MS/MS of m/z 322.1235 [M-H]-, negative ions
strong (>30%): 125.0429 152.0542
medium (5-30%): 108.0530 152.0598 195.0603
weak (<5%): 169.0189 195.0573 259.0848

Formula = C15H21N3O3S
Precursor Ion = C15H20N3O3S-
Smiles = NC(=O)C1(O)CCN(C(=O)c2scnc2C2CCCC2)CC1
Instrument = Bruker timsTOF Pro 2
Collision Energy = 40 eV
Ccs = 178.6
